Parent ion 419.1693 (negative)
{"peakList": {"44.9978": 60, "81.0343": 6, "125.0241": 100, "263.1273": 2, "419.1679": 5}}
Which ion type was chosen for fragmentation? [M+HCOO]-
Candidate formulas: C14H31O9P (+1.4 ppm), C20H21F3N4 (-2.0 ppm), C13H27FN2O9 (+2.8 ppm), C21H26O6 (-4.9 ppm); 39 CHNOPSFCl formulas within 5 ppm
Suggest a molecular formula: C21H26O6
Annotate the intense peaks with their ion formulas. 125.0241 C6H5O3-, 81.0343 C5H5O-, 44.9978 CHO2-
To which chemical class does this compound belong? Organoheterocyclic compounds > Naphthofurans
Which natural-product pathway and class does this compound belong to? Terpenoids; Sesquiterpenoids
Structure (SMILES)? CC1(C)CCCC2(C)C1C(OC(=O)C=CC=CC=O)C=C1COC(=O)C12O
Proposed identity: Ustusolate e
Which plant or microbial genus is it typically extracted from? Aspergillus
Which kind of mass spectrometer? Orbitrap ID-X
CE: NCE 15%
